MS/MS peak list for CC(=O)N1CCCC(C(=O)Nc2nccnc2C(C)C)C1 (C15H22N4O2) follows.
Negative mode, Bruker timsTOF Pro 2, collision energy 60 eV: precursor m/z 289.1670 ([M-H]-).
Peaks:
mz,intensity
84.0464,6
107.0478,10
108.0575,20
118.0409,6
120.0594,6
132.0564,22
134.0713,14
136.0884,100
CCS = 173.1
